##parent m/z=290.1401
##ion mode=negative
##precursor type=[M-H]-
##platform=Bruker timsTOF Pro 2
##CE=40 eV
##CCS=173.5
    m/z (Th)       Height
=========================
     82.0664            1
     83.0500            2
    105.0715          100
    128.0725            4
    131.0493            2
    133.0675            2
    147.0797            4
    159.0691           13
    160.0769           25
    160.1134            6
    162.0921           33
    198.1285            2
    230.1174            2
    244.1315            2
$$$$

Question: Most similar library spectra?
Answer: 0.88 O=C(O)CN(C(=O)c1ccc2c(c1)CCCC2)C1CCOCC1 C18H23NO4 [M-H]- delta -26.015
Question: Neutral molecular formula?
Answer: C16H21NO4
Question: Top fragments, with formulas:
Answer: 162.0921 C10H12NO-, 160.0769 C10H10NO-, 105.0715 C8H9-
Question: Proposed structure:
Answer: Cc1ccc(C)c(C(=O)N(CC(=O)O)C2CCOCC2)c1
